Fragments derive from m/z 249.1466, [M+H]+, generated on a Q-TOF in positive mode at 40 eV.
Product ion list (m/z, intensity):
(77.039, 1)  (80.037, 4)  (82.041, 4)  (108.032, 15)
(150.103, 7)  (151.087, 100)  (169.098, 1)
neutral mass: 248.1386
precursor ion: C11H17N6O+
fragments: 151.087 C8H11N2O+; 150.103 C8H12N3+; 82.041 C3H4N3+
formula: C11H16N6O
rdbe: 7
groups: amide, pyrazole
smiles: CC(C)Cc1cc(C(=O)NCc2nnc[nH]2)[nH]n1
